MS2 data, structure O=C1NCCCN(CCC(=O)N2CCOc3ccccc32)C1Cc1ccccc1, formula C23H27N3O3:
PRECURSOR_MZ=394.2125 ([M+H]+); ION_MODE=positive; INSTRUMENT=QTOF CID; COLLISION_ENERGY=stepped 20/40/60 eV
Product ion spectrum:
(189.1394, 1.000) | (394.2132, 0.767) | (146.0971, 0.730) | (217.1344, 0.575) | (366.2182, 0.491) | (233.1290, 0.376) | (105.0705, 0.340) | (134.0972, 0.312)
